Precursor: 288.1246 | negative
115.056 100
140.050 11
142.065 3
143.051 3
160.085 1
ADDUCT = [M-H]-
NEUTRAL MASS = 289.1314
CANDIDATE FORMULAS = C11H22F3NO2S (-1.6 ppm), C16H19NO4 (+1.6 ppm), C14H16FN5O (-7.0 ppm), C6H21Cl2N9 (+7.5 ppm); 21 CHNOPSFCl formulas within 10 ppm
FORMULA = C16H19NO4
FRAGMENTS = 140.050 C10H6N-; 115.056 C9H7-
SMILES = COC1(C(=O)O)CCN(C(=O)C2Cc3ccccc3C2)C1
INSTRUMENT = Bruker timsTOF Pro 2
COLLISION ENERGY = 60 eV
CCS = 175.7
